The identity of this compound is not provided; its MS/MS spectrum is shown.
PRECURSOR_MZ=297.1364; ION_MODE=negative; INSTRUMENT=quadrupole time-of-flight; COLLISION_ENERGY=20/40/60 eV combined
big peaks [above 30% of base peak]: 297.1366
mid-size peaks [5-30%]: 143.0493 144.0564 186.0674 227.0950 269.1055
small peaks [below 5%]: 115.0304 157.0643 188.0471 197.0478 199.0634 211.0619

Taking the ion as [M-H]-, the neutral mass is 297.1364 + 1.0073 = 298.1437 Da.
Candidates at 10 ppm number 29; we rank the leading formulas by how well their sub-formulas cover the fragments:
C16H18N4O2 +2.3 ppm, 100%
C9H15FN10O +7.5 ppm, 100%
C14H23N2O3P -3.2 ppm, 98%
C11H19ClN8 +5.2 ppm, 98%
C16H18N4O2 or C9H15FN10O? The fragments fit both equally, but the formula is C16H18N4O2 (+2.3 ppm, RDBE 10).
Fragment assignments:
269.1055 C14H13N4O2-, loss of ethylene (C2H4)
227.0950 C12H11N4O-, loss of C4H6O
186.0674 C10H8N3O-, loss of C6H9NO
144.0564 C8H6N3-, loss of C8H11NO2
143.0493 C10H7O-, loss of C6H10N4O
Parts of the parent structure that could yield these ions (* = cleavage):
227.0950 *CCN(C*)C(=O)c1cccc(-c2ncn[nH]2)c1
144.0564 *c1cccc(-c2ncn[nH]2)c1
All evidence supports C16H18N4O2 with the connectivity O1CCN(C(=O)c2cccc(-c3ncn[nH]3)c2)CC12CCC2.
